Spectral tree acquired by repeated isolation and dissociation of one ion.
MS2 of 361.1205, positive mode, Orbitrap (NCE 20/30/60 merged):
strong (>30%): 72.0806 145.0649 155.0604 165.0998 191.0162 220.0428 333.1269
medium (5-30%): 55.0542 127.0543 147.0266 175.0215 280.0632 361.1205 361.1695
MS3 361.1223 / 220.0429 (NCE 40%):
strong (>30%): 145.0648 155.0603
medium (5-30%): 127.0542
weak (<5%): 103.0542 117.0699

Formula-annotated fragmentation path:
C18H21N2O4S+, minus C7H11NO2 gives C11H10NO2S+
Name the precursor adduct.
[M+H-H2O]+
Formula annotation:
C18H22N2O5S
Suggested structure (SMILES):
CC(C)(CNC(=O)CCNS(=O)(=O)c1ccc2ccccc2c1)C(=O)O
